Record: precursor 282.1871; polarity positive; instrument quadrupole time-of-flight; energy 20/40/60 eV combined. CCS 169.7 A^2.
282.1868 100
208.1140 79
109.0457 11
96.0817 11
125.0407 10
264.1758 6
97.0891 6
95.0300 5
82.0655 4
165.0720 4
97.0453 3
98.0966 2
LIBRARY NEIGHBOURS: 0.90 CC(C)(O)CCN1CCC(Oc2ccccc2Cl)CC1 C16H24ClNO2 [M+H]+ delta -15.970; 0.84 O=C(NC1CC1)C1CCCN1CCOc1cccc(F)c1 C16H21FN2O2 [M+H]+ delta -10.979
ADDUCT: [M+H]+
FORMULA: C16H24FNO2
FRAGMENTS: 264.1758 C16H23FNO+; 208.1140 C12H15FNO+; 125.0407 C7H6FO+; 109.0457 C7H6F+; 97.0891 C6H11N+; 96.0817 C6H10N+; 95.0300 C6H4F+; 82.0655 C5H8N+
NEUTRAL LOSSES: H2O (water) to 264.1758
RDBE: 5
SMILES: CC(C)(O)CCN1CCC(Oc2cccc(F)c2)CC1
